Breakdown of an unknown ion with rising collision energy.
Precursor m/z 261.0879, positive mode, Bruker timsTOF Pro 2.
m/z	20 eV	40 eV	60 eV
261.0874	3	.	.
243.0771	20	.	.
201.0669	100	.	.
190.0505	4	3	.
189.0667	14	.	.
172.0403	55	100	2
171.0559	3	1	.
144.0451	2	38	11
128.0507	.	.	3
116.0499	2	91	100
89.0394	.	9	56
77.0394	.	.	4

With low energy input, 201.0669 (C11H9N2O2+) is the prominent product ion; with high energy input, 116.0499 (C8H6N+) is.
Which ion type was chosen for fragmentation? [M+H]+. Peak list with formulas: 243.0771 C13H11N2O3+; 201.0669 C11H9N2O2+; 189.0667 C10H9N2O2+; 172.0403 C10H6NO2+; 144.0451 C9H6NO+; 116.0499 C8H6N+. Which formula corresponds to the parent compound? C13H12N2O4. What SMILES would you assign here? O=C(O)CCNC(=O)c1coc(-c2ccccc2)n1.
